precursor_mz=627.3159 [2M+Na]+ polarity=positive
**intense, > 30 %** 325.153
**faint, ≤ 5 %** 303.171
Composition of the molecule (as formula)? C17H22N2O3. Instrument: Bruker timsTOF Pro 2. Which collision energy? 60 eV. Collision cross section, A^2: 243.0.
